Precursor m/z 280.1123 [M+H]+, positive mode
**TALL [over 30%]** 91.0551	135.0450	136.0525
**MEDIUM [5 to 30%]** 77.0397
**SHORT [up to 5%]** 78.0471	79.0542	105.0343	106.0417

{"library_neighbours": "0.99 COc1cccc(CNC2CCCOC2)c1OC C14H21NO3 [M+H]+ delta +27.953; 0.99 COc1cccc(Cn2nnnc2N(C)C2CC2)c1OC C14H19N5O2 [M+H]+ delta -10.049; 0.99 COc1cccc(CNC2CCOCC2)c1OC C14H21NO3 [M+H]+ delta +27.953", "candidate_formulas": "C10H18FN3O3S (-1.0 ppm), C13H17N3O2S (+3.1 ppm), C11H19FNO4P (+5.2 ppm), C9H17N3O7 (-5.8 ppm), C14H18NO3P (+9.3 ppm); 25 CHNOPSFCl formulas within 10 ppm", "formula": "C13H17N3O2S", "fragments": "135.0450 C8H7O2+, 105.0343 C7H5O+, 91.0551 C7H7+, 78.0471 C6H6+, 77.0397 C6H5+", "name": "N-[(2,3-dimethoxyphenyl)methyl]-5-ethyl-1,3,4-thiadiazol-2-amine", "smiles": "CCc1nnc(NCc2cccc(OC)c2OC)s1", "instrument": "Bruker timsTOF Pro 2", "collision_energy": "60 eV", "ccs": "162.6"}
